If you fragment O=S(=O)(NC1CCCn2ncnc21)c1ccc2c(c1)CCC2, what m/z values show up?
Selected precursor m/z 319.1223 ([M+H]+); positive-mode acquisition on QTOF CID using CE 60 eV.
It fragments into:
115.0548=100(C9H7+) 122.0717=84(C6H8N3+) 91.0547=55(C7H7+) 117.0706=42(C9H9+) 120.0564=6(C6H6N3+) 78.0343=4 95.0610=4(C5H7N2+) 145.0767=3 107.0488=2 89.0386=2(C7H5+)
